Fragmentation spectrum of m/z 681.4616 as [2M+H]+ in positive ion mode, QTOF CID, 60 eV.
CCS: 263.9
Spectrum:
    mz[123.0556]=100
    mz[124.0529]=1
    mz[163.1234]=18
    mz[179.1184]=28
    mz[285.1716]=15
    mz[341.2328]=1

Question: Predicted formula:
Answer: C20H28N4O
Question: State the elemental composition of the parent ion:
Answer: C40H57N8O2+
Question: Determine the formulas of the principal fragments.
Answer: 179.1184 C10H15N2O+, 163.1234 C10H15N2+, 123.0556 C6H7N2O+
Question: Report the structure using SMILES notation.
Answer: CCc1c(C(=O)N2CCC(Nc3ccccc3)C2)cnn1C(C)(C)C
